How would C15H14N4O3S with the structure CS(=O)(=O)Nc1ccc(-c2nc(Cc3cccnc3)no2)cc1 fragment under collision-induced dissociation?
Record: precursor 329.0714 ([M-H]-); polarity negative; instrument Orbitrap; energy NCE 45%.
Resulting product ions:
76.9705:37(CHO2S-)  132.0334:90  133.0412:43  158.0365:64(C8H4N3O-)  159.0443:71  194.0160:100  207.0807:34  208.0885:31(C13H10N3-).
